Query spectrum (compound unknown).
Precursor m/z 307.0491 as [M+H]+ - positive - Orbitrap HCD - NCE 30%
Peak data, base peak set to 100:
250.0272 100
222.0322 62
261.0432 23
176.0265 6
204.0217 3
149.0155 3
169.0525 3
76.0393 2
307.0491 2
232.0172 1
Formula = C14H11ClN2O4
Smiles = O=C(O)CNC(=O)c1ncc(-c2cccc(Cl)c2)cc1O
Name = Vadadustat
